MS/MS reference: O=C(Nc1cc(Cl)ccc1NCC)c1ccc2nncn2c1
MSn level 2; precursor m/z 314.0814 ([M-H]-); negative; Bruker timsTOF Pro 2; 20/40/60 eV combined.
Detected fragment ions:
{"mzs": [314.0818,195.0338,118.0414,167.0021,296.0714,165.9942,91.0305,131.0247,151.0074,268.0392,243.0447,165.0220,159.0567],
 "intensities": [100,90,78,64,22,17,10,7,6,5,4,4,3]}
Collision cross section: 175.1
